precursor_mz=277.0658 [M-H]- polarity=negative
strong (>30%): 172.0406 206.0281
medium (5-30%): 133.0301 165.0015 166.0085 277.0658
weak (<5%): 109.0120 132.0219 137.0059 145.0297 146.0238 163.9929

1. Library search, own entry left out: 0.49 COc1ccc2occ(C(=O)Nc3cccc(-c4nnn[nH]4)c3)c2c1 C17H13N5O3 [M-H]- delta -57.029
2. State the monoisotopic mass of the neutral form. 278.0725
3. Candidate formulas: C13H14N2O3S (+2.0 ppm), C10H15FN2O4S (-2.1 ppm), C10H18ClF3OS (+4.2 ppm), C7H16F2N2O5S (-6.2 ppm), C8H14F4N2O2S (+6.7 ppm); 41 CHNOPSFCl formulas within 10 ppm
4. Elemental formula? C13H14N2O3S
5. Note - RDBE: 8
6. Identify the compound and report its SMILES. CC(=O)NCCc1nc(-c2ccc(O)cc2O)cs1
7. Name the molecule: N-{2-[4-(2,4-dihydroxyphenyl)-1,3-thiazol-2-yl]ethyl}acetamide
8. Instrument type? Bruker timsTOF Pro 2
9. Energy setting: 20/40/60 eV combined
10. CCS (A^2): 165.4
